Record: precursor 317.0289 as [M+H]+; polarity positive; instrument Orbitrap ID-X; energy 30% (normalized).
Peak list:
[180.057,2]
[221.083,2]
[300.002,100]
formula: C15H13BrN2O
precursor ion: C15H14BrN2O+
neutral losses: H3N (ammonia) to 300.002
smiles: CC1(c2ccc(Br)cc2)NC(=O)c2ccccc2N1
